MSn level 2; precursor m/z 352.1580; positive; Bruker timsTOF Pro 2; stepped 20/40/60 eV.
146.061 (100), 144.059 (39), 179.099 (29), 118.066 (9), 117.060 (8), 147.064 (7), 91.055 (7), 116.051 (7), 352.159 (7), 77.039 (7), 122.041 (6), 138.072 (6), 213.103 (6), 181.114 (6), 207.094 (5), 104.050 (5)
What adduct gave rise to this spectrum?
[M+H]+
Write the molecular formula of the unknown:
C19H18FN5O
Assigned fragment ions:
207.094 C11H12FN2O+; 181.114 C10H14FN2+; 179.099 C10H12FN2+; 138.072 C8H9FN+; 122.041 C7H5FN+; 104.050 C7H6N+
Molecular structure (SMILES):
N1(c2ccccc2F)CCN(C(=O)c2cn(-c3ccccc3)nn2)CC1
Any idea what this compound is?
1-(2-fluorophenyl)-4-(1-phenyl-1H-1,2,3-triazole-4-carbonyl)piperazine
